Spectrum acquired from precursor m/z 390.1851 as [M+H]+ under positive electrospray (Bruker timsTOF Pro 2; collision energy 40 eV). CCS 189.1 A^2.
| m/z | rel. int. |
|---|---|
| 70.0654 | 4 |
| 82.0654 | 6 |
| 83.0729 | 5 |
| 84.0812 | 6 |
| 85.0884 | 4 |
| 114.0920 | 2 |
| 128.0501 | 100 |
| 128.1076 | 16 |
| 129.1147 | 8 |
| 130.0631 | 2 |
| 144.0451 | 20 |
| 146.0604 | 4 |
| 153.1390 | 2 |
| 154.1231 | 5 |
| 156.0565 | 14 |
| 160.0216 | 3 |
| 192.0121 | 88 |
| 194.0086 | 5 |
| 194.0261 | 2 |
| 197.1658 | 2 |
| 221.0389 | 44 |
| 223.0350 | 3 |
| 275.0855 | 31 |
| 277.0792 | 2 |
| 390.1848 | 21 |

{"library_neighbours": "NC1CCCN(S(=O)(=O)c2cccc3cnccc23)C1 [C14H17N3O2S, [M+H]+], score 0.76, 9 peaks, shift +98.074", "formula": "C20H27N3O3S", "smiles": "CC1CN(CC2CCCN2S(=O)(=O)c2cccc3cnccc23)CC(C)O1"}
